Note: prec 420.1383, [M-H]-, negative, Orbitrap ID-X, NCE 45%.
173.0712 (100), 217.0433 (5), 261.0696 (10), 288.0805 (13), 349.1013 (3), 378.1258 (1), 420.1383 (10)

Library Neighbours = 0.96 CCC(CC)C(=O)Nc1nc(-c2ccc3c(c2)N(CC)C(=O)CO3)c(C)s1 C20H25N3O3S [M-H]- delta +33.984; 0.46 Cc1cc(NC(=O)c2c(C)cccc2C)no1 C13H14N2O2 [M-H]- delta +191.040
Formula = C23H23N3O3S
Fragments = 349.1013 C20H17N2O2S-, 288.0805 C14H14N3O2S-, 261.0696 C13H13N2O2S-, 217.0433 C11H9N2OS-
Smiles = CCN1C(=O)COc2ccc(-c3nc(NC(=O)CCc4ccccc4)sc3C)cc21
